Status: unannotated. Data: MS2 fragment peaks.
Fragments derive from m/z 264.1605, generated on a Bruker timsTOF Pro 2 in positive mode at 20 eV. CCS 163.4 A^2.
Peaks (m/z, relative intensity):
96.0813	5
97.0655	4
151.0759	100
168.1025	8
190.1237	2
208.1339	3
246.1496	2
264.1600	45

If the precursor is [M+H]+, then M = 264.1605 - 1.0073 = 263.1532 Da.
How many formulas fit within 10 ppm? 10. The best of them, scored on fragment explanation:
C15H21NO3 +4.1 ppm, 100%
C10H22ClN5O +7.4 ppm, 11%
C9H22N5O2P +8.0 ppm, 18%
C8H18FN7O2 +10.0 ppm, 97%
Fragment-based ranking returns C15H21NO3; error = +4.1 ppm, RDBE = 6.
Fragment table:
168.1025 C9H14NO2+, loss of C6H8O
151.0759 C9H11O2+, loss of C6H11NO
97.0655 C6H9O+, loss of C9H13NO2
96.0813 C6H10N+, loss of C9H12O3
Cleaved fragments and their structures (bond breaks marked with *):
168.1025 *NC(=O)c1cc(CC)c(CC)o1
151.0759 *C(=O)c1cc(CC)c(CC)o1
97.0655 *C1CCOC1C=C
The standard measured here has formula C15H21NO3 and structure C=CC1OCCC1NC(=O)c1cc(CC)c(CC)o1.
